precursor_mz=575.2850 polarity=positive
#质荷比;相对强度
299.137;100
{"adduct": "[2M+Na]+", "formula": "C15H20N2O3", "precursor_ion": "C30H40N4NaO6+", "instrument": "Bruker timsTOF Pro 2", "collision_energy": "20/40/60 eV combined", "ccs": "221.0"}
